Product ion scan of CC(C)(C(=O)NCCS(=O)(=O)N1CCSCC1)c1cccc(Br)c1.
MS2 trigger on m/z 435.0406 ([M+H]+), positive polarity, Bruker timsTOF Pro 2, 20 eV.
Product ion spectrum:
High [> 30 %]: 104.0529 / 331.9910 / 331.9986 / 333.9951 | Mid [5–30 %]: 198.9959 / 332.0044 / 333.9820 | Low [≤ 5 %]: 76.0201 / 177.1129 / 196.9933 / 270.0308 / 332.9836
Ion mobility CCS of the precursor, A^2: 194.5
